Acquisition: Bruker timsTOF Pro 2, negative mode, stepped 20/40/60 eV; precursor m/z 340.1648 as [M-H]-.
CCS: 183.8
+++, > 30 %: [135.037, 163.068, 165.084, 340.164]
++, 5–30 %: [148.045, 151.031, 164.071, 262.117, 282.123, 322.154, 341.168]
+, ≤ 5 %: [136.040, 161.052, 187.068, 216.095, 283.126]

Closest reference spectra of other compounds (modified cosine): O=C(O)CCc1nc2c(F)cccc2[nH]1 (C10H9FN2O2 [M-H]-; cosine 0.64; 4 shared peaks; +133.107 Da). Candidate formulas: C14H32ClN3S2 (-1.6 ppm), C17H22F3N3O (+1.7 ppm), C13H29FN3O2PS (+5.5 ppm), C9H24ClN9O3 (+8.8 ppm), C16H30Cl2FNO (+9.5 ppm); 39 CHNOPSFCl formulas within 10 ppm. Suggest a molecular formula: C17H22F3N3O. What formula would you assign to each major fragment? 282.123 C14H15F3N3-; 165.084 C9H10FN2-; 163.068 C9H8FN2-; 148.045 C8H5FN2-; 135.037 C7H4FN2-. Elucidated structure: O=C(Nc1ccc(F)cc1NC1CC1)C1CCN(CC(F)F)CC1.
